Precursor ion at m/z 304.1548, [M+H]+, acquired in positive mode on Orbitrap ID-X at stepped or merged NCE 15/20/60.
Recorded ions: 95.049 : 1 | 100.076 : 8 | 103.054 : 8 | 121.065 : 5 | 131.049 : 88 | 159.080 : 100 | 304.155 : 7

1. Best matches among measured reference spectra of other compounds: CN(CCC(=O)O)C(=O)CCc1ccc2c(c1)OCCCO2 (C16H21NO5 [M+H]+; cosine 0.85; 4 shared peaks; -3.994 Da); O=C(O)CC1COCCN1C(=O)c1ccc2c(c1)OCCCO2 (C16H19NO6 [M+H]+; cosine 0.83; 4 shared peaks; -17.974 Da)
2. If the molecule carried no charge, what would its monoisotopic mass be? 303.1471
3. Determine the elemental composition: C17H21NO4
4. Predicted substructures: carboxylic acid; amide; benzene ring
5. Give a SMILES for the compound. O=C(NC1(C(=O)O)CCOCC1)c1ccc(C2CCC2)cc1
